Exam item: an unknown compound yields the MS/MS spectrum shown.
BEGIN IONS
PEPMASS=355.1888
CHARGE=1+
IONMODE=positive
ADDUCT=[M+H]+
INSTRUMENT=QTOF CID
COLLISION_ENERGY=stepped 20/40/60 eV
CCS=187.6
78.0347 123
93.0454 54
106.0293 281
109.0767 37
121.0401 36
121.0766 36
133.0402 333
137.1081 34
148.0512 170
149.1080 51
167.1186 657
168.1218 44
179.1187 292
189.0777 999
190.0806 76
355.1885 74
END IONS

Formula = C18H22N6O2
Smiles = CCn1cc(C2OCCC2CNc2ncccc2-c2nc(C)no2)cn1
Name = N-{[(2S,3R)-2-(1-ethyl-1H-pyrazol-4-yl)oxolan-3-yl]methyl}-3-(3-methyl-1,2,4-oxadiazol-5-yl)pyridin-2-amine
